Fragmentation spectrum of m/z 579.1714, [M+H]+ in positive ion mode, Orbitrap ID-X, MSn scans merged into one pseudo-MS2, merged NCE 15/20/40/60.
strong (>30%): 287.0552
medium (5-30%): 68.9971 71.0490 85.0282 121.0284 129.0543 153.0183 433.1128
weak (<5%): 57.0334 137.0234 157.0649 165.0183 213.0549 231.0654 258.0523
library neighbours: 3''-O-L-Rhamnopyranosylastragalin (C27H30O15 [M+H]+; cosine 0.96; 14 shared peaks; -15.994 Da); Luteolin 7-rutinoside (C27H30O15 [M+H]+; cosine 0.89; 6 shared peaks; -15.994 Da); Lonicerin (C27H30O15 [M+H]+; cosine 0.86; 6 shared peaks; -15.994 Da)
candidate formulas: C20H35ClF3N6O2PS2 (0.0 ppm), C27H30O14 (+1.0 ppm), C19H34ClF2N6O6PS (-2.3 ppm); 397 CHNOPSFCl formulas within 5 ppm
formula: C27H30O14
fragments: 433.1128 C21H21O10+, 287.0552 C15H11O6+, 153.0183 C7H5O4+, 85.0282 C4H5O2+, 71.0490 C4H7O+
np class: Shikimates and Phenylpropanoids / Flavonoids / Flavonols
name: Kaempferitrin
smiles: C1(C)OC(Oc2c(-c3ccc(O)cc3)oc3cc(OC4OC(C)C(O)C(O)C4O)cc(O)c3c2=O)C(O)C(O)C1O
